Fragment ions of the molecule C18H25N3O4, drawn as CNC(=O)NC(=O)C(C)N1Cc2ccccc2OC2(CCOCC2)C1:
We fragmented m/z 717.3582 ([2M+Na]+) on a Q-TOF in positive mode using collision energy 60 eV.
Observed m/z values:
246.150 1.000 (C15H20NO2+)
339.132 0.226 (C17H20N2NaO4+)
268.131 0.155 (C15H19NNaO2+)
370.175 0.114 (C18H25N3NaO4+)
233.090 0.041 (C10H14N2NaO3+)
CCS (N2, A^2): 270.7
